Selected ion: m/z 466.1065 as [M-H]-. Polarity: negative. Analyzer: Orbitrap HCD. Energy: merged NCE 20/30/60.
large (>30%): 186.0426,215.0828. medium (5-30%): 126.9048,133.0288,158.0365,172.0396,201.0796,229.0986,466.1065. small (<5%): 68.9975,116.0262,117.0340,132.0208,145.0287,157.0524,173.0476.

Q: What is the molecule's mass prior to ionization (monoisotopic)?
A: 467.1127
Q: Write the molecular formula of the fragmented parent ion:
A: C21H19F3N3O4S-
Q: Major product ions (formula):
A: 229.0986 C13H13N2O2-, 215.0828 C12H11N2O2-, 186.0426 C10H6N2O2-
Q: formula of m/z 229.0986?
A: C13H13N2O2-
Q: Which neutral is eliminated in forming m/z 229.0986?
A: C8H6F3NO2S
Q: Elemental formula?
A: C21H20F3N3O4S
Q: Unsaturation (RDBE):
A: 12
Q: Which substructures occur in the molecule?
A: sulfonamide, benzene ring, trifluoromethyl
Q: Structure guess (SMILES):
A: CCOc1ccc(-c2ccc(=O)n(CCNS(=O)(=O)c3ccccc3C(F)(F)F)n2)cc1
